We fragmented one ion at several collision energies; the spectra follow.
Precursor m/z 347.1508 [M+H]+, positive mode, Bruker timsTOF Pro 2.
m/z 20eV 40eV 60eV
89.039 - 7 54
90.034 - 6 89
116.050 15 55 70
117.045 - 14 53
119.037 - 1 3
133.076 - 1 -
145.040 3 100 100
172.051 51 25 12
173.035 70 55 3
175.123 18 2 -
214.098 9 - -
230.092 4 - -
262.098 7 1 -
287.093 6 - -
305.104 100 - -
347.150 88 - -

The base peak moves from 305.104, C17H13N4O2+, at the lowest energy to 145.040, C8H5N2O+, at the highest.
Q: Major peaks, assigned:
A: 305.104 C17H13N4O2+, 175.123 C11H15N2+, 173.035 C9H5N2O2+, 172.051 C9H6N3O+, 145.040 C8H5N2O+, 117.045 C7H5N2+, 116.050 C8H6N+, 89.039 C7H5+
Q: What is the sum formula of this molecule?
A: C20H18N4O2
Q: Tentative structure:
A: c1cc(CN(C(=O)c2n[nH]c3ccccc3c2=O)C(C)C)ccc1C#N
